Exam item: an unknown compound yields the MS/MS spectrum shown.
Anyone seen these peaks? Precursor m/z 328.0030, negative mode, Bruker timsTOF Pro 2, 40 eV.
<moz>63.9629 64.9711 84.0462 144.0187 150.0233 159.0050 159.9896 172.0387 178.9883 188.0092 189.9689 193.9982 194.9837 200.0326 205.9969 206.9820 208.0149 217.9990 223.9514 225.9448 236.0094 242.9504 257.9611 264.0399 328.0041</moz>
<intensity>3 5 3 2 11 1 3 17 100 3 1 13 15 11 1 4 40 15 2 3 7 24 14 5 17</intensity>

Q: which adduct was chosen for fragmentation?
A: [M-H]-
Q: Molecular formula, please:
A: C11H11ClF3NO3S
Q: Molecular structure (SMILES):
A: O=S(=O)(NC1CCOC1)c1ccc(Cl)c(C(F)(F)F)c1
